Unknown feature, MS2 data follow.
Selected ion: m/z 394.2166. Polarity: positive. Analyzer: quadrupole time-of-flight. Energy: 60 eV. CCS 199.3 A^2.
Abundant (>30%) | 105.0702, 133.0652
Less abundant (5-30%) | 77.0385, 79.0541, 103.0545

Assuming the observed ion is [M+H]+, M is 394.2166 - 1.0073 = 393.2093 Da.
Filtering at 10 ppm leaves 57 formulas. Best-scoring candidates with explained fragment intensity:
C28H27NO +0.2 ppm, 100%
C20H31N3O3S +1.8 ppm, 100%
C21H24FN7 +4.1 ppm, 100%
On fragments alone C20H31N3O3S and C28H27NO are a draw. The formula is C20H31N3O3S (+1.8 ppm, RDBE 7).
Going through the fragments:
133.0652 C9H9O+, loss of C11H23N3O2S
105.0702 C8H9+, loss of C12H23N3O3S
103.0545 C8H7+, loss of C12H25N3O3S
79.0541 C6H7+, loss of C14H25N3O3S
77.0385 C6H5+, loss of C14H27N3O3S; phenyl
Thus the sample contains N-cyclohexyl-4-(2,4-dimethylbenzoyl)-N-methylpiperazine-1-sulfonamide (C20H31N3O3S), drawn as Cc1ccc(C(=O)N2CCN(S(=O)(=O)N(C)C3CCCCC3)CC2)c(C)c1.
